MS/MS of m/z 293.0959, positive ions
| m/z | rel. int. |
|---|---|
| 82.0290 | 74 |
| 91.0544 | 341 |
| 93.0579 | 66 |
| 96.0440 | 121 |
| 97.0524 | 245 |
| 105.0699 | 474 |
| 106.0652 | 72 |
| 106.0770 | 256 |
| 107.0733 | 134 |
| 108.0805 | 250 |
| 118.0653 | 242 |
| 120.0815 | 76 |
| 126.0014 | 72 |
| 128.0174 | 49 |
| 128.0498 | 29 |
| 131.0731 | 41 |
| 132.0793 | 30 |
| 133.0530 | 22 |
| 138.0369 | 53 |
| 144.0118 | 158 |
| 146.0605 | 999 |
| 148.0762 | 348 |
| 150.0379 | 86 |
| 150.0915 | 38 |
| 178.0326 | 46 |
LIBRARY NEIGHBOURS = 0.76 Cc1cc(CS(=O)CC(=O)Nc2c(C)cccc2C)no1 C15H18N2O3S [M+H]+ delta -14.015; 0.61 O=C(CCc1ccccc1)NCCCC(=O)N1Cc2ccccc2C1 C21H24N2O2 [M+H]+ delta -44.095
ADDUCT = [M+H]+
FORMULA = C14H16N2O3S
FRAGMENTS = 148.0762 C9H10NO+, 146.0605 C9H8NO+, 144.0118 C5H6NO2S+, 118.0653 C8H8N+, 108.0805 C7H10N+, 107.0733 C7H9N+, 97.0524 C5H7NO+, 91.0544 C7H7+
SMILES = Cc1ccc(NC(=O)CS(=O)Cc2cc(C)on2)cc1
INSTRUMENT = Bruker timsTOF Pro 2
COLLISION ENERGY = 40 eV
CCS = 164.1
